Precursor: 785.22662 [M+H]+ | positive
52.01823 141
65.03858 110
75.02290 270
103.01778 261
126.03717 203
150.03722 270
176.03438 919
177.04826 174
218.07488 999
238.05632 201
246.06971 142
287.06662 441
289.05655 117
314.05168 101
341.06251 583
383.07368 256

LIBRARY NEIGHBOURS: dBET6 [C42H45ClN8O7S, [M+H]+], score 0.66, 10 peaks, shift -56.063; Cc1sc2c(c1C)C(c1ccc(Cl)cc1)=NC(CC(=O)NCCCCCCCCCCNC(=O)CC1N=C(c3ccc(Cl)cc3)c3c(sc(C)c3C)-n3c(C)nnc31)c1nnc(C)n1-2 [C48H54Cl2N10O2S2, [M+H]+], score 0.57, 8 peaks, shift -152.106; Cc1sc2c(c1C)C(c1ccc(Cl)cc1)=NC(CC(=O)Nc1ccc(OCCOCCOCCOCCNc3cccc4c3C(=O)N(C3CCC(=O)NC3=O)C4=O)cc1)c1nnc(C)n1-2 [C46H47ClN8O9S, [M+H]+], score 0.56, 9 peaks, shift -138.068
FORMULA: C38H37ClN8O7S
PRECURSOR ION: C38H38ClN8O7S+
GROUPS: amide; imide; benzene ring; thiophene; aryl chloride
SMILES: Cc1sc2c(c1C)C(c1ccc(Cl)cc1)=NC(CC(=O)NCCCCNC(=O)COc1cccc3c1C(=O)N(C1CCC(=O)NC1=O)C3=O)c1nnc(C)n1-2
NAME: dBET1
INSTRUMENT: Orbitrap ID-X, MSn scans merged into one pseudo-MS2
COLLISION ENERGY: merged NCE 20/40/45/60
